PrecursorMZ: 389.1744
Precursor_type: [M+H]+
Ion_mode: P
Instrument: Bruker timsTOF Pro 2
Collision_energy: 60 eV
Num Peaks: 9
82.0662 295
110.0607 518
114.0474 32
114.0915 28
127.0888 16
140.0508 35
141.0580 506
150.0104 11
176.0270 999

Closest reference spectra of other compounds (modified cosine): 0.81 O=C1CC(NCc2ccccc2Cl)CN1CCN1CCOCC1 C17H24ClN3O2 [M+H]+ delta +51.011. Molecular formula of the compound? C20H25ClN4O2. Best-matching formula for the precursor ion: C20H26ClN4O2+. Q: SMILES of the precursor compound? O=C1CC(NCc2ccc(Cl)c3cccnc23)CN1CCN1CCOCC1.
